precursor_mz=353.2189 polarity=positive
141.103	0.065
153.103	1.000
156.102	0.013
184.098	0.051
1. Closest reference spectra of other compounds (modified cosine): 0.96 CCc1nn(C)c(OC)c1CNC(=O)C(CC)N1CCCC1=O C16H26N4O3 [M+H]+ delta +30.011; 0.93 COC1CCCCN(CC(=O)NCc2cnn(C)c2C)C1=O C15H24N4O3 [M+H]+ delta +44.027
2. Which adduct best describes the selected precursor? [M+H]+
3. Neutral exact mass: 352.2111
4. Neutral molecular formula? C17H28N4O4
5. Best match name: N-[(3-ethyl-5-methoxy-1-methyl-1H-pyrazol-4-yl)methyl]-2-(3-methoxy-2-oxoazepan-1-yl)acetamide
6. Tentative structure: O(C)c1c(CNC(=O)CN2CCCCC(OC)C2=O)c(CC)nn1C
7. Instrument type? Bruker timsTOF Pro 2
8. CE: 20 eV
9. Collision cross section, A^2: 177.4
